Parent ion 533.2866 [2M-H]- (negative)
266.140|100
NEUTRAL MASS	267.1471
FORMULA	C14H21NO4
FRAGMENTS	266.140 C14H20NO4-
RDBE	5
INSTRUMENT	Bruker timsTOF Pro 2
COLLISION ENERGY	20 eV
CCS	228.4
